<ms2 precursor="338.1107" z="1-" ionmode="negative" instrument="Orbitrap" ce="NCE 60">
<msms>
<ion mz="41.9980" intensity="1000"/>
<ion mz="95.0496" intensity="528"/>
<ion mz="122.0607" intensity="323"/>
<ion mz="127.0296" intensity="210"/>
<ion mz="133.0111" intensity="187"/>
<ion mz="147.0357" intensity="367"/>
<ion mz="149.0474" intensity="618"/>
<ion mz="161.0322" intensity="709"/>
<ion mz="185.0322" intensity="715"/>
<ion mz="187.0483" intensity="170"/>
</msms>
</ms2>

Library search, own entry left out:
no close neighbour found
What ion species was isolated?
[M-H]-
Candidate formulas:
C13H20ClF6N (-2.6 ppm), C12H12F3N9 (+3.5 ppm), C16H16F3N3O2 (-4.4 ppm); 32 CHNOPSFCl formulas within 5 ppm
Molecular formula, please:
C16H16F3N3O2
Best-matching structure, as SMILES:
Cc1cc(C(=O)NC2CN(c3cc(C(F)(F)F)ccn3)C2)c(C)o1
